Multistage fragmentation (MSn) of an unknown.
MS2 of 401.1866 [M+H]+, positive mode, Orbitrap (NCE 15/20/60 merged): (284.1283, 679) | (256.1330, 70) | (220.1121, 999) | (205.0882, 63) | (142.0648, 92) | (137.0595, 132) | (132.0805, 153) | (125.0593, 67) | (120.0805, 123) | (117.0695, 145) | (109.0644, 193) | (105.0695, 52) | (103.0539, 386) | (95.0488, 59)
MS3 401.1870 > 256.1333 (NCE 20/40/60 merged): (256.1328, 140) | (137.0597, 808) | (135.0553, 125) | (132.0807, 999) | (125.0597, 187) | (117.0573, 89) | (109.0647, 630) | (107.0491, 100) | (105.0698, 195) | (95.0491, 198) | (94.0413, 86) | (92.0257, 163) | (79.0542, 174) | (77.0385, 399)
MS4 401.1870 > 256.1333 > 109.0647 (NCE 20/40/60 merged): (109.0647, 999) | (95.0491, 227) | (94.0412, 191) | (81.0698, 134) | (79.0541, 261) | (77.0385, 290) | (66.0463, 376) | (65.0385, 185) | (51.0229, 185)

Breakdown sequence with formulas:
C25H25N2O3+ -(C9H7NO)-> C16H18NO2+ -(C9H9NO)-> C7H9O+
1. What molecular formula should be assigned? C25H24N2O3
2. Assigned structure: COc1ccc(OCC(=O)NCC(c2ccccc2)c2c[nH]c3ccccc23)cc1
